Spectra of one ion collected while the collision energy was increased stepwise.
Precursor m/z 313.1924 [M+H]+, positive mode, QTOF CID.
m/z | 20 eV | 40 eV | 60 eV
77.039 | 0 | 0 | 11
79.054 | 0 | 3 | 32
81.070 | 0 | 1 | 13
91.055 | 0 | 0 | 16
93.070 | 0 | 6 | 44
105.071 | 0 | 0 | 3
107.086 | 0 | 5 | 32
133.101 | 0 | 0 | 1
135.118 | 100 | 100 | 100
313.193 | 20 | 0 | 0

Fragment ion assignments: 135.118 C10H15+, 107.086 C8H11+, 93.070 C7H9+, 81.070 C6H9+, 79.054 C6H7+. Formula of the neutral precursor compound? C19H24N2O2. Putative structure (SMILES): Cc1cc(C(=O)N(CCC#N)C23CC4CC(CC(C4)C2)C3)co1.
